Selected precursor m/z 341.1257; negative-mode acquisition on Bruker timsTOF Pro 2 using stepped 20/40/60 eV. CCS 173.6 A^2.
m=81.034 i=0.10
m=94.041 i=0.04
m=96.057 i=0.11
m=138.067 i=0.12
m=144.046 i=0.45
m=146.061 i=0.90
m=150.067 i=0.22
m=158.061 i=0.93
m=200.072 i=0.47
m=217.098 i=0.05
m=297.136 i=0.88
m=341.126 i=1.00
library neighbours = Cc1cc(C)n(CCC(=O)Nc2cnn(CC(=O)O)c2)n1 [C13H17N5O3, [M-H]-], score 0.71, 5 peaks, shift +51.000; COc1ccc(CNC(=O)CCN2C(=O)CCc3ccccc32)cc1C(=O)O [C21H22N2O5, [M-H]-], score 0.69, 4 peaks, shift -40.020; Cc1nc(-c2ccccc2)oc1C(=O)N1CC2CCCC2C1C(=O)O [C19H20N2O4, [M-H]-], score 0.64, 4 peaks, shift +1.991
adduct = [M-H]-
formula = C17H18N4O4
fragments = 297.136 C16H17N4O2-, 158.061 C10H8NO-, 146.061 C9H8NO-
smiles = O=C(O)Cn1ccc(NC(=O)CCC2Cc3ccccc3NC2=O)n1
